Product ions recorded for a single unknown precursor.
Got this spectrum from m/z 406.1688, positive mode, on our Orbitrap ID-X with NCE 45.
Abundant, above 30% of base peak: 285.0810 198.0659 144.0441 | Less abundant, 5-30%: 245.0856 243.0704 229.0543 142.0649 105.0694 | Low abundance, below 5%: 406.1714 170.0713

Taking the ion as [M+H]+, the neutral mass is 406.1688 - 1.0073 = 405.1615 Da.
Note: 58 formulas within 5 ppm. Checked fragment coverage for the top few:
C20H25FN3O3P -0.6 ppm, 81%
C19H21F2N5O3 +0.7 ppm, 84%
C22H23N5OS -2.0 ppm, 100%
C23H24N3O2P +2.2 ppm, 88%
C14H25ClFN9S -2.7 ppm, 86%
Second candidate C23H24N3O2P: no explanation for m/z 229.0543. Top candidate C22H23N5OS: C11H9N4S+.
Note: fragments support C22H23N5OS best. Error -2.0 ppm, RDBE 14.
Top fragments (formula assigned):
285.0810 C14H13N4OS+, loss of C8H11N
245.0856 C12H13N4S+, loss of C10H11NO
243.0704 C12H11N4S+, loss of C10H13NO
229.0543 C11H9N4S+, loss of C11H15NO
142.0649 C10H8N+, loss of C12H16N4OS
105.0694 C8H9+, loss of C14H15N5OS
The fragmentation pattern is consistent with CCn1c(SCC(=O)NCCc2ccccc2)nnc1-c1c[nH]c2ccccc12, formula C22H23N5OS.
